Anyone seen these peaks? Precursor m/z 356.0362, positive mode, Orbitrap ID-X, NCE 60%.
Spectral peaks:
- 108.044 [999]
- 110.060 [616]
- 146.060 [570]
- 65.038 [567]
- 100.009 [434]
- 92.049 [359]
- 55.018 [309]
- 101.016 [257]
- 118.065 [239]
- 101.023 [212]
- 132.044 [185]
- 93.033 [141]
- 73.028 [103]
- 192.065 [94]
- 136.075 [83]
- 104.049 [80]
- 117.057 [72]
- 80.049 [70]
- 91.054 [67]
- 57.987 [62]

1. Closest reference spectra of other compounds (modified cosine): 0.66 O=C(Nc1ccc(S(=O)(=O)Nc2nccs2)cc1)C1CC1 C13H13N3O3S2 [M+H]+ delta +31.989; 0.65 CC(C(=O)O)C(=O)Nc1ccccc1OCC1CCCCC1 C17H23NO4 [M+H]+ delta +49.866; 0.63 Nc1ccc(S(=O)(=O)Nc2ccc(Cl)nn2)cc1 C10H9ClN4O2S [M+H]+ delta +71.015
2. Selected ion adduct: [M+H]+
3. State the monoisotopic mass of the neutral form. 355.0297
4. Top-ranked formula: C13H13N3O5S2
5. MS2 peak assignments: 146.060 C9H8NO+, 100.009 C3H4N2S+, 92.049 C6H6N+
6. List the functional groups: carboxylic acid, amide, sulfonamide, benzene ring, thiazole
7. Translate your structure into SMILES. O=C(O)CCC(=O)Nc1ccc(S(=O)(=O)Nc2nccs2)cc1
8. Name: succinylsulfathiazole
